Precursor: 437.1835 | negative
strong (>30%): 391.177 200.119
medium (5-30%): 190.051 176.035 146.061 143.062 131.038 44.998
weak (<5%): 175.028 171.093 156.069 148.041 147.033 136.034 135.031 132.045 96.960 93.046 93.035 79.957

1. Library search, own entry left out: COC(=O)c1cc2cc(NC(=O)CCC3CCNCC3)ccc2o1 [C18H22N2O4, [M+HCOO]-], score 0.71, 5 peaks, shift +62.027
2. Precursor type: [M+HCOO]-
3. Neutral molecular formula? C22H24N4O3
4. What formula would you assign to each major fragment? 391.177 C22H23N4O3-; 200.119 C12H14N3-; 190.051 C10H8NO3-; 176.035 C9H6NO3-; 146.061 C9H8NO-; 143.062 C9H7N2-; 131.038 C8H5NO-; 93.035 C6H5O-
5. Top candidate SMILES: COc1cccc(C(=O)NCC(=O)N2CCC(c3c[nH]c4ncccc34)CC2)c1
6. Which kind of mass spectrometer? Orbitrap ID-X, MSn scans merged into one pseudo-MS2
7. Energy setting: merged NCE 15/20/40/60
